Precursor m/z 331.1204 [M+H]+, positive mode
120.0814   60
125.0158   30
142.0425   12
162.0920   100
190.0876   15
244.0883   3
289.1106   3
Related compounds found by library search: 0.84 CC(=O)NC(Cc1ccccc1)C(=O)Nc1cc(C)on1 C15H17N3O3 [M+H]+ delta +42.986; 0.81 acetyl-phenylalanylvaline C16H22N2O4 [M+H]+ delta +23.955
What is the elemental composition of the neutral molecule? C18H19ClN2O2
Name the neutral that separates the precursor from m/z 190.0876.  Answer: C7H8ClN
Informative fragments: 125.0158 = chlorobenzyl, 120.0814 = phenylalanine immonium
Structure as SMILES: C(C)(=O)NC(Cc1ccccc1)C(=O)NCc1ccc(Cl)cc1
Instrument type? Bruker timsTOF Pro 2
Collision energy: 20 eV
CCS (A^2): 251.5
